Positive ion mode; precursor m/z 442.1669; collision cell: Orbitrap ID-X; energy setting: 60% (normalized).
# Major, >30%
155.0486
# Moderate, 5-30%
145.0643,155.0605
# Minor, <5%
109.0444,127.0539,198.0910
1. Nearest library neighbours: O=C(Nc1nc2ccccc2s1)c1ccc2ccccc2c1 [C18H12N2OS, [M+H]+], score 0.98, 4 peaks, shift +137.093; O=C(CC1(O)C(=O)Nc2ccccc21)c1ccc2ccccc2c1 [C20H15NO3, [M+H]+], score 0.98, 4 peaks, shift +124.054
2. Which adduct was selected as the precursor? [M+H]+
3. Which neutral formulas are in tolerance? C14H29Cl2N9OS (+0.8 ppm), C25H20FN5O2 (-1.1 ppm), C22H29F2NO2S2 (-2.6 ppm), C20H29ClN3O4P (+2.7 ppm), C15H30ClF2NO9 (+4.3 ppm); 99 CHNOPSFCl formulas within 5 ppm
4. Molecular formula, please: C25H20FN5O2
5. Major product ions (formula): 155.0486 C11H7O+; 127.0539 C10H7+
6. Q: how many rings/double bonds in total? 18
7. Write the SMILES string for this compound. c1ccc(C(=O)NCCn2ncc3c(=O)n(Cc4ccc(F)cc4)cnc32)c2ccccc12
